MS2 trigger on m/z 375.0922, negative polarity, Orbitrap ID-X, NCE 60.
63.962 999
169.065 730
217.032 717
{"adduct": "[M-H]-", "formula": "C20H16N4O2S", "fragments": "217.032 C12H9O2S-, 63.962 O2S-", "smiles": "O=S(=O)(Nc1cc(-c2cccnc2)[nH]n1)c1cccc(-c2ccccc2)c1"}
